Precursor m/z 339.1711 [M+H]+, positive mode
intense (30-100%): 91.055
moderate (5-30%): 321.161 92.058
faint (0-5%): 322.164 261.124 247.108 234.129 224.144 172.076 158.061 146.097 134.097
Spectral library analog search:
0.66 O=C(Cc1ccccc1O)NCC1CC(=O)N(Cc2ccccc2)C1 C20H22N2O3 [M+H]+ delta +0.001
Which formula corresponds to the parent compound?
C20H22N2O3
Identify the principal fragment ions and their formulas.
321.161 C20H21N2O2+; 247.108 C13H15N2O3+; 158.061 C10H8NO+; 146.097 C10H12N+; 91.055 C7H7+
Precursor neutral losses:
H2O (water) to 321.161; C7H8 (toluene) to 247.108
Are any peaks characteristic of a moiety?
91.055 = benzyl/tropylium
Ring/double-bond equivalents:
11
Structure, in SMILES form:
O=C(Nc1ccc2c(c1)CCC2)C(=O)N(CCO)Cc1ccccc1
Which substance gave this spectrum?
N'-benzyl-N-(2,3-dihydro-1H-inden-5-yl)-N'-(2-hydroxyethyl)ethanediamide
Instrument:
Bruker timsTOF Pro 2
Which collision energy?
20/40/60 eV combined
CCS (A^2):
188.8
